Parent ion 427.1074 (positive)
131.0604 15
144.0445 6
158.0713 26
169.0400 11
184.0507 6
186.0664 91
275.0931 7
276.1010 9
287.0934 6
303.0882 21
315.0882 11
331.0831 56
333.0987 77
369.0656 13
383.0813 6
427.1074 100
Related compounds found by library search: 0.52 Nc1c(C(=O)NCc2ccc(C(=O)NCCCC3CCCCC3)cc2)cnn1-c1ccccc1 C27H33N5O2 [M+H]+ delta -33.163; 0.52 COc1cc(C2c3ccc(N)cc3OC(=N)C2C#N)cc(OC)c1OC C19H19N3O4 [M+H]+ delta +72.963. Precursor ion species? [M+H]+. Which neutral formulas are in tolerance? C20H18N4O5S (+0.8 ppm), C11H18ClF2N10O2P (-1.7 ppm), C12H28ClN2O8PS (+2.0 ppm), C13H12F6N8O2 (+3.2 ppm), C26H13F3N2O (+5.0 ppm); 135 CHNOPSFCl formulas within 5 ppm. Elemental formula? C20H18N4O5S. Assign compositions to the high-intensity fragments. 369.0656 C17H13N4O4S+; 333.0987 C18H13N4O3+; 331.0831 C18H11N4O3+; 315.0882 C18H11N4O2+; 303.0882 C17H11N4O2+. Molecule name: 6-(2,3-dimethoxyphenyl)-3-(methylsulfonyl)-1-phenyl-1,5-dihydro-4H-pyrazolo[3,4-d]pyrimidin-4-one. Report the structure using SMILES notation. COc1cccc(-c2nc3c(c(S(C)(=O)=O)nn3-c3ccccc3)c(=O)[nH]2)c1OC. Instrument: Orbitrap ID-X. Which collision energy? merged NCE 20/45/60.
